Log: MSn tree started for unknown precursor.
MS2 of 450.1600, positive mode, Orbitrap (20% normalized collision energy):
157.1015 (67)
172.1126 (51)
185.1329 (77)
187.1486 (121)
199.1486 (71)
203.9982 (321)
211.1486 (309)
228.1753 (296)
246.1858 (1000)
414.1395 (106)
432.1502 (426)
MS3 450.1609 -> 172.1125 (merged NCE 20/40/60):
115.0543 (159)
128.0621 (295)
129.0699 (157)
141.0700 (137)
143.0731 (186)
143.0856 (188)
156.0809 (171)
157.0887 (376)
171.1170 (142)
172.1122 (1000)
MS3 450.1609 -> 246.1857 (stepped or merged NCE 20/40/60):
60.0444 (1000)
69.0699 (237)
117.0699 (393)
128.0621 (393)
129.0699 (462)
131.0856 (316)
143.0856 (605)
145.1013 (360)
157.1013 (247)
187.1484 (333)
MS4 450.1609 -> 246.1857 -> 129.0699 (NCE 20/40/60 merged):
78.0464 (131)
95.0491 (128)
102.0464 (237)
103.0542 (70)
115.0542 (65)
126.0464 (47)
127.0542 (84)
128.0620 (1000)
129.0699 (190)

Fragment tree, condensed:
C24H30Cl2NO3+ -(C12H16Cl2O3)-> C12H14N+
C24H30Cl2NO3+ -(C8H6Cl2O2)-> C16H24NO+ -(C6H15NO)-> C10H9+
ADDUCT: [M+H]+
FORMULA: C24H29Cl2NO3
NAME: Mevidalen
SMILES: CC1c2cccc(CCC(C)(C)O)c2CC(CO)N1C(=O)Cc1c(Cl)cccc1Cl
